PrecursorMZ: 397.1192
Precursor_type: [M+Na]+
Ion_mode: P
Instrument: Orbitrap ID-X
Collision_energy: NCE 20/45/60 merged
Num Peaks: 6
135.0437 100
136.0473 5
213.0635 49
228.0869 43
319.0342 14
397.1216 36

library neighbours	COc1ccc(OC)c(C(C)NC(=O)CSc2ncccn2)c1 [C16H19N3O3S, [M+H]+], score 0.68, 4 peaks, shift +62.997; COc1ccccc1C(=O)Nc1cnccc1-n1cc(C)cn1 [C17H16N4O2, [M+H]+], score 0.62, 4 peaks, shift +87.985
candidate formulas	C19H22N2O4S (-0.1 ppm), C22H19ClN4 (+0.4 ppm), C25H17F3 (+4.7 ppm); 60 CHNOPSFCl formulas within 5 ppm
formula	C19H22N2O4S
precursor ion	C19H22N2NaO4S+
smiles	COc1ccc(NS(=O)(=O)CCc2ccccc2)cc1N1CCCC1=O
